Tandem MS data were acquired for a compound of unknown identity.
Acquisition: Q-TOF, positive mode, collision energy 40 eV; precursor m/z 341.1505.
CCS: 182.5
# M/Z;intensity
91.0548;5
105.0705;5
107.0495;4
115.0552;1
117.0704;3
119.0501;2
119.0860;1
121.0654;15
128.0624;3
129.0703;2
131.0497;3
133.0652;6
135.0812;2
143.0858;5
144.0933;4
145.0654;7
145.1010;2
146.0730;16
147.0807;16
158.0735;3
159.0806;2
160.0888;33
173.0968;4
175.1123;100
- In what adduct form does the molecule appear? [M+H]+
- Suggest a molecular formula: C19H20N2O4
- Anyone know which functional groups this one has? carboxylic acid; amide; methoxy; benzene ring; pyridine
- Proposed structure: COc1ccc2c(c1)CCCC2CNC(=O)c1cccc(C(=O)O)n1
